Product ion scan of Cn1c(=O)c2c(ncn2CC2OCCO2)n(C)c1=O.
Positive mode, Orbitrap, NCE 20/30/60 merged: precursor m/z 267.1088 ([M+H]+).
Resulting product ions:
1) 42.0337[0.046]
2) 43.0178[0.475] C2H3O+
3) 45.0334[0.022] C2H5O+
4) 69.0445[0.056]
5) 70.0285[0.043]
6) 87.0440[0.626] C4H7O2+
7) 96.0554[0.072]
8) 124.0505[0.406]
9) 138.0662[0.026]
10) 142.0611[0.039]
11) 181.0722[1.000] C7H9N4O2+
12) 184.0720[0.030]
13) 223.0831[0.043] C9H11N4O3+
14) 267.1093[0.888] C11H15N4O4+
